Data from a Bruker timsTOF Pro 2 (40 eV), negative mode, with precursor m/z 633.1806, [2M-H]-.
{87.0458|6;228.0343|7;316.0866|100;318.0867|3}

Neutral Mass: 317.0933
Formula: C13H19NO6S
Precursor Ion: C26H37N2O12S2-
Fragments: 316.0866 C13H18NO6S-; 228.0343 C9H10NO4S-; 87.0458 C4H7O2-
Smiles: CC(C)(C(=O)O)C1(O)CCN(S(=O)(=O)c2ccoc2)CC1
